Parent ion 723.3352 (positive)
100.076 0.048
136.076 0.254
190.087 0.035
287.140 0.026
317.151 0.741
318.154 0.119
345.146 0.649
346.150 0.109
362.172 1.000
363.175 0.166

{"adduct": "[2M+H]+", "formula": "C18H23N3O5", "precursor_ion": "C36H47N6O10+", "fragments": "362.172 C18H24N3O5+, 190.087 C11H12NO2+, 136.076 C8H10NO+, 100.076 C5H10NO+", "smiles": "COc1ccccc1N1CC(C(=O)NC2(C(N)=O)CCOCC2)CC1=O", "instrument": "Bruker timsTOF Pro 2", "collision_energy": "stepped 20/40/60 eV", "ccs": "262.3"}
